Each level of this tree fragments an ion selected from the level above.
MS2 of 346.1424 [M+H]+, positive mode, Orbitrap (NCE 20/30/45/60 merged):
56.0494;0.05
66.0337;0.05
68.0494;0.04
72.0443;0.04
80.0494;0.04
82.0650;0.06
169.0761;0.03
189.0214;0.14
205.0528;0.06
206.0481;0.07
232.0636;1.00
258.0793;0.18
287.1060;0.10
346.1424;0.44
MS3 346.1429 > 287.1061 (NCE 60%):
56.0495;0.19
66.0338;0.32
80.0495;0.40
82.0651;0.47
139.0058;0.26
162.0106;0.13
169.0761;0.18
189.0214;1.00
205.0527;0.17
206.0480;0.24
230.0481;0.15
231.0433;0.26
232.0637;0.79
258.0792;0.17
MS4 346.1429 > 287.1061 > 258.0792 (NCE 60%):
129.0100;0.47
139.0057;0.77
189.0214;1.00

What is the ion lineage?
C17H21ClN5O+ -(C2H5NO)-> C15H16ClN4+ -(CH3N)-> C14H13ClN3+
1. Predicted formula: C17H20ClN5O
2. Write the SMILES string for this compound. CNC(=O)CN1CCN(c2ccc(-c3ccccc3Cl)nn2)CC1
